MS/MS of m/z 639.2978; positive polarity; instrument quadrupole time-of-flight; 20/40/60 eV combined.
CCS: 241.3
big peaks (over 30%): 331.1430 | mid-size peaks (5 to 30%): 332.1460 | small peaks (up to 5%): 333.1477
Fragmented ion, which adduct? [2M+Na]+
Mass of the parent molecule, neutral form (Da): 308.1536
Give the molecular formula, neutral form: C16H21FN2O3
Parent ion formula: C32H42F2N4NaO6+
